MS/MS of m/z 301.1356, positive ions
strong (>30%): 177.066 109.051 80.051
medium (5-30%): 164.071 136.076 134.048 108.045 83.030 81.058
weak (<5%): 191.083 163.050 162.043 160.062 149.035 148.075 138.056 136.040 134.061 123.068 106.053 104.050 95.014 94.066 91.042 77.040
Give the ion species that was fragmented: [M+H]+. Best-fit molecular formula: C17H17FN2O2. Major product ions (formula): 177.066 C9H9N2O2+; 109.051 C6H7NO+; 81.058 C5H7N+. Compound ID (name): N-cyclopropyl-N-[(3-fluorophenyl)methyl]-1-methyl-6-oxo-1,6-dihydropyridine-3-carboxamide. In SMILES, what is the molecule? Cn1cc(C(=O)N(Cc2cccc(F)c2)C2CC2)ccc1=O. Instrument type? Bruker timsTOF Pro 2. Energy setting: 60 eV. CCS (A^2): 174.3.
